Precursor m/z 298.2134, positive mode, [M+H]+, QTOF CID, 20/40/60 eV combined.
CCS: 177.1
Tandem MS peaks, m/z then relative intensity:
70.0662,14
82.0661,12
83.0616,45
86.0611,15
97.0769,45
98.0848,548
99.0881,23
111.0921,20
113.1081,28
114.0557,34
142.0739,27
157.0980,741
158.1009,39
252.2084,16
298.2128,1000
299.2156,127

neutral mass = 297.2052
precursor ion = C15H28N3O3+
fragments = 157.0980 C7H13N2O2+; 114.0557 C5H8NO2+; 98.0848 C5H10N2+; 97.0769 C5H9N2+; 83.0616 C4H7N2+
formula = C15H27N3O3
rdbe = 4
groups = carboxylic acid, amide, tertiary amine, piperidine, piperazine
smiles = CC1CC(C)CN(C(=O)CN2CCN(CC(=O)O)CC2)C1
name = 2-{4-[2-(3,5-dimethylpiperidin-1-yl)-2-oxoethyl]piperazin-1-yl}acetic acid
